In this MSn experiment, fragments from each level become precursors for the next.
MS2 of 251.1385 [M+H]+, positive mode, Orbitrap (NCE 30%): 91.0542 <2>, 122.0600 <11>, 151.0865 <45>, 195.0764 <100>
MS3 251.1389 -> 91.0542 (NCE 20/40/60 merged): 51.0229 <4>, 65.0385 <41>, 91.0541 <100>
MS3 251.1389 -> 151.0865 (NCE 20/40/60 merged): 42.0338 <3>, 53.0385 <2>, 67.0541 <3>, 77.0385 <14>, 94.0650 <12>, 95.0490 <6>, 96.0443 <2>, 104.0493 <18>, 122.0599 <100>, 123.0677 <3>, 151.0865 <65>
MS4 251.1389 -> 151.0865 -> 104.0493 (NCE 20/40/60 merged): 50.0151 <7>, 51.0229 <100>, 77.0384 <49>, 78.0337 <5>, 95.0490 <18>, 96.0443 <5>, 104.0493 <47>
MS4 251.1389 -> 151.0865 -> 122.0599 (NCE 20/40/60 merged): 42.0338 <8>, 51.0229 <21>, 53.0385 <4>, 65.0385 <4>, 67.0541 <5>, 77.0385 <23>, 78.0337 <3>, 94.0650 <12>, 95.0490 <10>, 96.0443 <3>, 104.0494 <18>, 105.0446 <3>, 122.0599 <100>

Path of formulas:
C13H19N2O3+ -(C5H8O2)-> C8H11N2O+ -(CH5NO)-> C7H6N+
C13H19N2O3+ -(C5H8O2)-> C8H11N2O+ -(CH3N)-> C7H8NO+
FORMULA	C13H18N2O3
SMILES	CC(C)(C)OC(=O)N1CCc2[nH]c(=O)ccc2C1
